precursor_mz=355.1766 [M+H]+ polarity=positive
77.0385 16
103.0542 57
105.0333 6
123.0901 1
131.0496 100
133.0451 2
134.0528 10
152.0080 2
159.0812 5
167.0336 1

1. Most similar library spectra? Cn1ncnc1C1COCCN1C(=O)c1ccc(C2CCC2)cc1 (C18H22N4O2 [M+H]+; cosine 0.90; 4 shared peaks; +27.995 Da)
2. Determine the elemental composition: C19H22N4O3
3. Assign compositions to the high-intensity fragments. 131.0496 C9H7O+; 103.0542 C8H7+; 77.0385 C6H5+
4. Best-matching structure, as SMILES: O=C(O)c1cn(C2CCN(C(=O)c3ccc(C4CCC4)cc3)CC2)nn1
5. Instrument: Bruker timsTOF Pro 2
6. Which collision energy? 60 eV
7. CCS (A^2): 192.5
